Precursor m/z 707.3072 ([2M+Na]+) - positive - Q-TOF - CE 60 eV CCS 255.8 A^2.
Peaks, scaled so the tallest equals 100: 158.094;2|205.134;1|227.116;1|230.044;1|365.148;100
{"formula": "C19H22N2O4", "smiles": "Cc1ccccc1CN(C)C(=O)NCCOc1ccc2c(c1)OCO2"}
